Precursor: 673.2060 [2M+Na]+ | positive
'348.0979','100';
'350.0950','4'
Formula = C16H20ClNO4
Precursor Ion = C32H40Cl2N2NaO8+
Rdbe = 7
Instrument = Bruker timsTOF Pro 2
Collision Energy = 20 eV
Ccs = 244.3
